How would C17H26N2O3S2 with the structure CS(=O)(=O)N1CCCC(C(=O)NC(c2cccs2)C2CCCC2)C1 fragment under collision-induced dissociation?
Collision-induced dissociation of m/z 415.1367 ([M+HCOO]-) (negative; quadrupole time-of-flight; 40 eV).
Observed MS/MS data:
ProductMz = 78.986 82.997 178.123 207.150 222.082 262.126 291.154 369.132
Abundance = 3.1 7.8 2.4 9.9 2.4 12.6 100.0 14.4
annotation = [CH3O2S-] [C4H3S-] [C11H16NO-] [C12H19N2O-] - [C15H20NOS-] [C16H23N2OS-] [C17H25N2O3S2-]
CCS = 196.2
